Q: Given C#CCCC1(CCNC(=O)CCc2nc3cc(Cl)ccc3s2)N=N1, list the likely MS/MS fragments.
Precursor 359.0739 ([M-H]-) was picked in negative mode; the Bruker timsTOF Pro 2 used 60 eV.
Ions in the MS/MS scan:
167.969 1000 "C7H3ClNS-"
157.983 214
131.992 192 "C7H2NS-"
156.976 141
81.976 98
